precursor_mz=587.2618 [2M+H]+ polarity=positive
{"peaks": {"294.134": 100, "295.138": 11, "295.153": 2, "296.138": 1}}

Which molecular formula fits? C15H19NO5
Annotated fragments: 294.134 C15H20NO5+
Instrument: Bruker timsTOF Pro 2
Which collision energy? 20 eV
Collision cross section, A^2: 230.5
